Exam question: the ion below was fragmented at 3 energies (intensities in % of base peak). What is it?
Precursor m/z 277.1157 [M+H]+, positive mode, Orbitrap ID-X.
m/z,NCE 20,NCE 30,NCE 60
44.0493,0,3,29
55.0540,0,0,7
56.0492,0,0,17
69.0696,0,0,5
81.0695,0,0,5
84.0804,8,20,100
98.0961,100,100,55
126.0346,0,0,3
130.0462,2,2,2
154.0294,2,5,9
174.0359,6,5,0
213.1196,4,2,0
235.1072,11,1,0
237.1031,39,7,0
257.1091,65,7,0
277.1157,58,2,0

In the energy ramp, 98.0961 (C6H12N+) starts as the base peak and 84.0804 (C5H10N+) ends as it.
{"fragments": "257.1091 C12H15F2N2O2+; 237.1031 C12H14FN2O2+; 98.0961 C6H12N+; 84.0804 C5H10N+; 56.0492 C3H6N+; 44.0493 C2H6N+", "formula": "C12H15F3N2O2", "smiles": "O=C(O)c1cn(CC2CCCCN2)cc1C(F)(F)F"}
